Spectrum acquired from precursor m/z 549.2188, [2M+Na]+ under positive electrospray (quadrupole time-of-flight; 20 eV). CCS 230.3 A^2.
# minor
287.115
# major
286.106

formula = C14H17NO4
fragments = 286.106 C14H17NNaO4+
